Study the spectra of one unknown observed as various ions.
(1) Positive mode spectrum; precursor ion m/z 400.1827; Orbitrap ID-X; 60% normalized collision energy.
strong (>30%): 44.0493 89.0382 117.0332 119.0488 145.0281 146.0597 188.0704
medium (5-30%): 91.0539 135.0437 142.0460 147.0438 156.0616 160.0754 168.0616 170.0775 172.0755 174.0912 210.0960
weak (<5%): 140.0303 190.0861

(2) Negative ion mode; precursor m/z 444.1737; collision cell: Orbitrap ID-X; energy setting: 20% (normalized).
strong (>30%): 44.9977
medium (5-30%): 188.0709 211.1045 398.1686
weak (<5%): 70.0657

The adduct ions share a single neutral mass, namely 399.1754 from 400.1827 as [M+H]+; 399.1755 from 444.1737 as [M+HCOO]-.
formula: C22H23F2N3O2
fragments: from the [M+H]+ precursor, 146.0597 C9H8NO+, 145.0281 C9H5O2+, 119.0488 C8H7O+, 89.0382 C7H5+, 44.0493 C2H6N+
smiles: CN1CC(C(=O)N2CCCN(c3ccc(F)c(F)c3)CC2)c2ccccc2C1=O
